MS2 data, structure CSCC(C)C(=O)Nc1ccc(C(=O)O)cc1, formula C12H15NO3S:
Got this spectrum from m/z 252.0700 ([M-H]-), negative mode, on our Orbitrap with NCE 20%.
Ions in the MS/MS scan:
m/e,relative abundance,annotation
252.069,1000,C12H14NO3S-
208.079,458,C11H14NOS-
204.066,829,C11H10NO3-
160.076,412,C10H10NO-
148.039,22,C8H6NO2-
133.032,24,
55.018,37,C3H3O-
46.996,336,CH3S-
